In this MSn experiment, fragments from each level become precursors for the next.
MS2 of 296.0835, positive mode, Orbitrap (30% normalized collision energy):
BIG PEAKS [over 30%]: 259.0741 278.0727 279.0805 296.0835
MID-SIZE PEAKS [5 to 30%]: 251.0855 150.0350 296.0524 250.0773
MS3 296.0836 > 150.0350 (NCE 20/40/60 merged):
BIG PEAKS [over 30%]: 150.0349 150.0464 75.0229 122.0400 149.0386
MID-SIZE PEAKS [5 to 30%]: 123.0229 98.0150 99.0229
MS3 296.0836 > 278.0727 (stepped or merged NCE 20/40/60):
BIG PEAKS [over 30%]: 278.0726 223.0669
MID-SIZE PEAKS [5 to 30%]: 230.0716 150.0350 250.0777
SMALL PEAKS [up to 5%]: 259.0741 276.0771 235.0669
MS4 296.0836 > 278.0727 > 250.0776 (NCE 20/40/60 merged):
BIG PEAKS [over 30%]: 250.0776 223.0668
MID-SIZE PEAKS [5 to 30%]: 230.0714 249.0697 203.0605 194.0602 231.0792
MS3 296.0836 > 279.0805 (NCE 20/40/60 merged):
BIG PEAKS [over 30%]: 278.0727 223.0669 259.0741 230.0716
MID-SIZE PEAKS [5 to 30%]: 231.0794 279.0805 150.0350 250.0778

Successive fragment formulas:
C16H11FN3O2+ -(C8H6N2O)-> C8H5FNO+
C16H11FN3O2+ -(H2O)-> C16H9FN3O+ -(CO)-> C15H9FN3+
C16H11FN3O2+ -(HO)-> C16H10FN3O+
ADDUCT: [M+H]+
FORMULA: C16H10FN3O2
NAME: 5'-fluoroindirubinoxime
SMILES: c1c(F)ccc2[nH]c(O)c(-c3[nH]c4ccccc4c3N=O)c12
